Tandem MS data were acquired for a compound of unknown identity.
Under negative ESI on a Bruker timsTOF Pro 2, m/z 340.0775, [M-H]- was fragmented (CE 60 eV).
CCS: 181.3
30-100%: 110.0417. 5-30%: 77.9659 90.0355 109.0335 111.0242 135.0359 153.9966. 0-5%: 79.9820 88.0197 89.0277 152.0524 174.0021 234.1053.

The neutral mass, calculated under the [M-H]- assumption, is 340.0775 + 1.0073 = 341.0848 Da.
Mass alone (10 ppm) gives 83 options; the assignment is C14H16FN3O4S, error +0.6 ppm, RDBE 8.
Observed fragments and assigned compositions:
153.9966 C6H4NO2S-, loss of C8H11FN2O2
110.0417 C6H5FN-, loss of C8H10N2O4S
90.0355 C6H4N-, loss of C8H11FN2O4S
79.9820 H2NO2S-, loss of C14H13FN2O2
77.9659 NO2S-, loss of C14H15FN2O2
Verdict: NS(=O)(=O)c1ccc(C(=O)N2C3CCC2CC(=O)NC3)c(F)c1 (formula C14H16FN3O4S).
